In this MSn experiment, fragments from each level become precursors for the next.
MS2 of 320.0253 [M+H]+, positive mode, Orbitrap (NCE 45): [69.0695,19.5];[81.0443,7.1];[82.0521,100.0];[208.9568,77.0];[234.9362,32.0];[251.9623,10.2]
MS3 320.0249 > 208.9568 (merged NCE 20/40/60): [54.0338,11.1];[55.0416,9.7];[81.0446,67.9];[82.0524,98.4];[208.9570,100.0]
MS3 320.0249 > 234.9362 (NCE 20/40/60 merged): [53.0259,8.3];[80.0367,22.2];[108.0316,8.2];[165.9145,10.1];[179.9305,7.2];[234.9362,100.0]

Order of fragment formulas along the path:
C10H15IN3O+ -(C6H9NO)-> C4H6IN2+
C10H15IN3O+ -(C5H11N)-> C5H4IN2O+
{"formula": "C10H14IN3O", "smiles": "C1CCC(NC(=O)c2c(I)cnn2C)C1"}
